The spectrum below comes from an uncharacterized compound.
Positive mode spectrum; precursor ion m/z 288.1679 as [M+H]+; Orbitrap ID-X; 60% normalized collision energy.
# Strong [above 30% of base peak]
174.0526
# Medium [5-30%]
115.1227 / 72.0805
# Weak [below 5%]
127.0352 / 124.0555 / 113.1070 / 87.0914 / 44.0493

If [M+H]+ is correct, the neutral compound is 288.1679 - 1.0073 = 287.1606 Da.
Elemental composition C14H20F3N3 (-1.1 ppm, RDBE 5), picked from 5 formulas within 5 ppm.
Can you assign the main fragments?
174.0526 C8H7F3N+, loss of C6H14N2
115.1227 C6H15N2+, loss of C8H6F3N
72.0805 C4H10N+, loss of C10H11F3N2
Fragment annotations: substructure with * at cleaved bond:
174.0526 *Cc1ccc(N)cc1C(F)(F)F
115.1227 *N1CCN(CC)CC1
Conclusion: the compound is CCN1CCN(Cc2ccc(N)cc2C(F)(F)F)CC1, formula C14H20F3N3.
